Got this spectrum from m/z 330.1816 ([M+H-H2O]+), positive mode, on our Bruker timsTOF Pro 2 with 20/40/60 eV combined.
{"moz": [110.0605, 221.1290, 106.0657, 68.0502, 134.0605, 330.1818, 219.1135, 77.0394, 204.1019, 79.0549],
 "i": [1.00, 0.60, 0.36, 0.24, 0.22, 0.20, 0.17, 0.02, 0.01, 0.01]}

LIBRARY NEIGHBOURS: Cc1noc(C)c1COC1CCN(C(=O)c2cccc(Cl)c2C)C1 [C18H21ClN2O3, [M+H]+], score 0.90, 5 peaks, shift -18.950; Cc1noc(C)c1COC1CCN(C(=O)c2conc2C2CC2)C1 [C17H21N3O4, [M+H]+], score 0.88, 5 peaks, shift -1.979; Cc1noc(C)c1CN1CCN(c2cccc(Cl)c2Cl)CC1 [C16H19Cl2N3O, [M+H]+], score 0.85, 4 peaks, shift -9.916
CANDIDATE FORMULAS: C18H25N3O4 (+1.1 ppm), C16H27F2N3OS (+1.7 ppm), C19H21N7 (-2.8 ppm); 34 CHNOPSFCl formulas within 10 ppm
FORMULA: C18H25N3O4
SMILES: C(N)(=O)c1cc(OC2CCN(CC3CCC4(COC4)O3)CC2)ccn1
NAME: 4-{[1-({2,5-dioxaspiro[3.4]octan-6-yl}methyl)piperidin-4-yl]oxy}pyridine-2-carboxamide
